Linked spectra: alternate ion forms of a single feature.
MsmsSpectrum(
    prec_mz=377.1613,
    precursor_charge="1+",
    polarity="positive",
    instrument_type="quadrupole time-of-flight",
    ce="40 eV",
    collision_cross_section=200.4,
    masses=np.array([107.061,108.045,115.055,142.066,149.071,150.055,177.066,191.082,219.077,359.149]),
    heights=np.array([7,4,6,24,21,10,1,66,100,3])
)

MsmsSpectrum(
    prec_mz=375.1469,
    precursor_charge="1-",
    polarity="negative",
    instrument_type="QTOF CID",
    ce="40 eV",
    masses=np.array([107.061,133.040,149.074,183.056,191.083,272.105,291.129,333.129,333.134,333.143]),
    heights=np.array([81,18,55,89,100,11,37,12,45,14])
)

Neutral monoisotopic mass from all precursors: 376.1540 from 377.1613 as [M+H]+, 376.1542 from 375.1469 as [M-H]-.
FORMULA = C21H20N4O3
FRAGMENTS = from the [M-H]- precursor, 291.129 C17H15N4O-, 149.074 C8H9N2O-
SMILES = C(C)(=O)Nc1cc(NC(C)=O)cc(C(=O)NCc2nccc3ccccc23)c1
